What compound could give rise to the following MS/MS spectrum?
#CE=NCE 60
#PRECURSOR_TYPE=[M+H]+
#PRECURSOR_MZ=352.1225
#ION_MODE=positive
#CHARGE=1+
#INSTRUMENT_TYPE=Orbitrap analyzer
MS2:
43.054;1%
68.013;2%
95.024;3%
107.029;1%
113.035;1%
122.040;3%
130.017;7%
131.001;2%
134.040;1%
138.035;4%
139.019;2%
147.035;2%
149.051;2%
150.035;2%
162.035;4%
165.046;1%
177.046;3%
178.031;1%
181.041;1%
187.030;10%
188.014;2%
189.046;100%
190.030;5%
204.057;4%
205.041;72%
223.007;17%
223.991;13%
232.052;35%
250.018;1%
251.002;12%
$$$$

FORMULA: C17H19ClFN3O2
SMILES: CC(C)N(C(=O)c1cc(F)ccc1Oc1cncnc1Cl)C(C)C
